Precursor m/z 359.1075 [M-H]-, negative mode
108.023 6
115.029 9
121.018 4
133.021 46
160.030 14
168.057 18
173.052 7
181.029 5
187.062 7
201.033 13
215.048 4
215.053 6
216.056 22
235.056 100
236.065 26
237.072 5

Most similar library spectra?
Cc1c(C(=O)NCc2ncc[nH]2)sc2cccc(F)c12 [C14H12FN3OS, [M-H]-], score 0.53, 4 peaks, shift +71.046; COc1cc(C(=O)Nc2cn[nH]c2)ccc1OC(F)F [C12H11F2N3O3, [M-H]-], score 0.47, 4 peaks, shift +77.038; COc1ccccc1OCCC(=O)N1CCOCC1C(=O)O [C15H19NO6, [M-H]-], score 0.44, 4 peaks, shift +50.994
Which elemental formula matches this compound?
C16H14F2N6O2
Fragmentation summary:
236.065 C11H8F2N3O-, 168.057 C10H6N3-, 160.030 C8H3FN3-
Anyone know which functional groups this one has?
lactam; pyridine; pyrazole
Write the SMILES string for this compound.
Cn1cc(N2CC(c3nc(-c4ccc(C(F)F)nc4)no3)CC2=O)cn1
Instrument:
Bruker timsTOF Pro 2
Energy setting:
40 eV
CCS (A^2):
187.7
